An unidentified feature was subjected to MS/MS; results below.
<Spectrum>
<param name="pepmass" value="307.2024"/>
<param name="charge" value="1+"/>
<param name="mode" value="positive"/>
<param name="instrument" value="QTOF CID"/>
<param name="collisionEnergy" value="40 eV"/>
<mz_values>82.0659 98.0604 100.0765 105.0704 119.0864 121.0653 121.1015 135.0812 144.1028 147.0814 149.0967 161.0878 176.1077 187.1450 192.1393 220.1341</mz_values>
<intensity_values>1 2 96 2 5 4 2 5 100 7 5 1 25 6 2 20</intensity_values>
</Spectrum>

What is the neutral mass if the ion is [M+H]+? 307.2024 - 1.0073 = 306.1951 Da.
There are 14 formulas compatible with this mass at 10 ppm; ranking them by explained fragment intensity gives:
C17H26N2O3 +2.6 ppm, 100%
C10H23FN8O2 +7.6 ppm, 90%
C11H27N6O2P +5.9 ppm, 81%
Formula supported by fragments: C17H26N2O3, +2.6 ppm, RDBE 6.
Main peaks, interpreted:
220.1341 C13H18NO2+, loss of morpholine (C4H9NO)
176.1077 C11H14NO+, loss of C6H13NO2
147.0814 C10H11O+, loss of C7H16N2O2
144.1028 C7H14NO2+, loss of C10H13NO
100.0765 C5H10NO+, loss of C12H17NO2; methylene-morpholinium
Proposed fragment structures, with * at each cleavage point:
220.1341 *CC(O)CN1CCOc2ccc(C)cc2C1
176.1077 *CN1CCOc2ccc(C)cc2C1
147.0814 *CCOc1ccc(C)cc1C*
144.1028 *CC(O)CN1CCOCC1
The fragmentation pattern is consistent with Cc1ccc2c(c1)CN(CC(O)CN1CCOCC1)CCO2, formula C17H26N2O3.
